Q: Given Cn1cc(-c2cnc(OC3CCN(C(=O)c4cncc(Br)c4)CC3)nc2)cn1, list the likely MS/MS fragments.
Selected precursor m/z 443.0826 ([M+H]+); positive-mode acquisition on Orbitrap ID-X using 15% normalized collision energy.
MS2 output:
177.0771 -- 100 | 183.9398 -- 3 |
264.9972 -- 5 | 267.0129 -- 89 |
443.0823 -- 13
